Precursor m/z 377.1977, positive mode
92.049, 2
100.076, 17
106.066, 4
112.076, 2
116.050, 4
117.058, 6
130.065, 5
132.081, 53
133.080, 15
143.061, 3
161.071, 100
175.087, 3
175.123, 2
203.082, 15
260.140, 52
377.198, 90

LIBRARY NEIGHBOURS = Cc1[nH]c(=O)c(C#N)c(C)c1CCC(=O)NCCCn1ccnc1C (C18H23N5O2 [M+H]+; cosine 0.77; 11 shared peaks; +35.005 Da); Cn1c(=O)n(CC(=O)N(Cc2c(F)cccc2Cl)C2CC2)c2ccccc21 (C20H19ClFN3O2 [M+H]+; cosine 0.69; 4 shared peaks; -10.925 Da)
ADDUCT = [M+H]+
NEUTRAL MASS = 376.1899
FORMULA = C22H24N4O2
FRAGMENTS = 260.140 C14H18N3O2+, 203.082 C11H11N2O2+, 161.071 C9H9N2O+, 132.081 C9H10N+, 130.065 C9H8N+, 117.058 C8H7N+, 116.050 C8H6N+, 100.076 C5H10NO+
SMILES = Cc1[nH]c(=O)c(C#N)c(C)c1CCC(=O)NCCCn1ccc2ccccc21
INSTRUMENT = Bruker timsTOF Pro 2
COLLISION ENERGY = 20/40/60 eV combined
CCS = 183.1
